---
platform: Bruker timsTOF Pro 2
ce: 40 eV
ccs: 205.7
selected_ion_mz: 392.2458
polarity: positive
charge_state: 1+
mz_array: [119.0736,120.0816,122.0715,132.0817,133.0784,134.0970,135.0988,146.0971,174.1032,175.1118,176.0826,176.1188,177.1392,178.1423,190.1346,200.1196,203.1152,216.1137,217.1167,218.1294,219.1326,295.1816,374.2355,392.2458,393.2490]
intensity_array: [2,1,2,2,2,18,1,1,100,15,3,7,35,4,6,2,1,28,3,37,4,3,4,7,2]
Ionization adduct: [M+H]+
Candidate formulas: C17H31F2N5O3 (-2.5 ppm), C23H29N5O (+3.4 ppm), C20H33N5OS (-5.3 ppm), C22H33NO5 (+6.8 ppm), C17H31F6N3 (-9.4 ppm); 34 CHNOPSFCl formulas within 10 ppm
Composition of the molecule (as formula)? C23H29N5O
State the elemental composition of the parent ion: C23H30N5O+
Can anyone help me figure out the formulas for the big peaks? 218.1294 C12H16N3O+, 177.1392 C11H17N2+, 174.1032 C10H12N3+
Ring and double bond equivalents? 12
Compound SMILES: Cc1cc2nc(C)c(CCC(=O)N3CCN(c4ccccc4C)CC3)c(C)n2n1
